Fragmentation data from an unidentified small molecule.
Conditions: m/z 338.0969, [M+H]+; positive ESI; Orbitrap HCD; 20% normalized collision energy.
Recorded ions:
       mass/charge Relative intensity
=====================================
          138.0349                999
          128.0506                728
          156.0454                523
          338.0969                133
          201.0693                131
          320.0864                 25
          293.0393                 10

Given [M+H]+, one obtains M = 338.0969 - 1.0073 = 337.0896 Da.
Note: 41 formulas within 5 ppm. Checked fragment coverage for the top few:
C15H16FN3O3S -0.1 ppm, 100%
C14H18ClF2NO4 +1.1 ppm, 100%
C13H18F2NO5P +1.7 ppm, 100%
C12H17F2N3O4S -3.4 ppm, 100%
C10H11F4N7O2 -4.2 ppm, 100%
Coverage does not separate C15H16FN3O3S from C10H11F4N7O2; the formula is C15H16FN3O3S (-0.1 ppm, RDBE 9).
Taking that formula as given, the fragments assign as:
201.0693 C8H13N2O2S+, loss of C7H4FNO
138.0349 C7H5FNO+, loss of C8H12N2O2S
Substructure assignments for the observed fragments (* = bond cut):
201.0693 *Nc1cccc(S(=O)(=O)N(C)C)c1
138.0349 *C(=O)Cc1ccc(F)cn1
The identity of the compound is CN(C)S(=O)(=O)c1cccc(NC(=O)Cc2ccc(F)cn2)c1, formula C15H16FN3O3S.
